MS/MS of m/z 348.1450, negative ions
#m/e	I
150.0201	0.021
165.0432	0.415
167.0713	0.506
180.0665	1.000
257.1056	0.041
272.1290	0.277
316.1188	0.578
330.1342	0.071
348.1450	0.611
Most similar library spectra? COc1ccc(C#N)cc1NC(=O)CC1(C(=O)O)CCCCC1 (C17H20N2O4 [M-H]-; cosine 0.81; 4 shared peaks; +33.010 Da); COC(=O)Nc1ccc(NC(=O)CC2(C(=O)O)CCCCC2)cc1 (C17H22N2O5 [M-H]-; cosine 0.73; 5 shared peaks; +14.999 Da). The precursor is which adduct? [M-H]-. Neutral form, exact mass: 349.1525. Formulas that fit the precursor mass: C18H23NO6 (-0.7 ppm), C15H24FNO7 (-4.0 ppm), C12H27ClF2N3O2P (+7.2 ppm); 52 CHNOPSFCl formulas within 10 ppm. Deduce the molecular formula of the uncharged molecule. C18H23NO6. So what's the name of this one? 1-({[4-methoxy-2-(methoxycarbonyl)phenyl]carbamoyl}methyl)cyclohexane-1-carboxylic acid. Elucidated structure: COC(=O)c1cc(OC)ccc1NC(=O)CC1(C(=O)O)CCCCC1. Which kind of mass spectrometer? Bruker timsTOF Pro 2. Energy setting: 20 eV. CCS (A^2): 183.7.
